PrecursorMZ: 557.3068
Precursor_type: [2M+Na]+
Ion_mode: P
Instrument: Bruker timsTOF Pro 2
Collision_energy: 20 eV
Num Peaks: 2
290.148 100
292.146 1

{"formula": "C13H21N3O3", "fragments": "290.148 C13H21N3NaO3+"}
